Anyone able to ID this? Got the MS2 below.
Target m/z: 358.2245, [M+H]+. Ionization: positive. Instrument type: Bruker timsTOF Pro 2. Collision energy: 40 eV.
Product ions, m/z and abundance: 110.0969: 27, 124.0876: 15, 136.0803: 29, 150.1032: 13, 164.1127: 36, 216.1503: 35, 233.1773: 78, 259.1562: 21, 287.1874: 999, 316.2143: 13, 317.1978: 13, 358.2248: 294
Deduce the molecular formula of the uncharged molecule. C19H27N5O2. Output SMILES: c1(C)cc(N2CCC3CCC(C2)N3C(=O)C2CN(C(C)=O)C2)nc(C)n1.
